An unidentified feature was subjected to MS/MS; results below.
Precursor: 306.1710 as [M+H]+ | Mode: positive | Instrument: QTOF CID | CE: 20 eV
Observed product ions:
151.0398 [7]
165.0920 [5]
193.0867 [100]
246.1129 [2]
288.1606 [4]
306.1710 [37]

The [M+H]+ assignment implies a neutral mass of 306.1710 - 1.0073 = 305.1637 Da.
10 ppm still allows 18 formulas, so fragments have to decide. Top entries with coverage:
C10H23N7O2S +1.1 ppm, 100%
C17H23NO4 +3.3 ppm, 100%
C15H25F2NOS +4.0 ppm, 96%
C12H24ClN5O2 +6.1 ppm, 96%
Fragment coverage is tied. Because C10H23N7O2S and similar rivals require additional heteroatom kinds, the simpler C17H23NO4 is chosen (+3.3 ppm; RDBE 7).
Which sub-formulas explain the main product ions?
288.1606 C17H22NO3+, loss of water (H2O)
193.0867 C11H13O3+, loss of C6H11NO
165.0920 C10H13O2+, loss of C7H11NO2
151.0398 C8H7O3+, loss of C9H17NO
Cleaved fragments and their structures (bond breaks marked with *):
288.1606 *C1CN(C(=O)c2ccc(OC)cc2OCCC)CC12CC2
193.0867 *C(=O)c1ccc(OC)cc1OCCC
165.0920 *c1ccc(OC)cc1OCCC
151.0398 *Oc1cc(OC)ccc1C(*)=O
The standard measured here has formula C17H23NO4 and structure CCCOc1cc(OC)ccc1C(=O)N1CC(O)C2(CC2)C1.
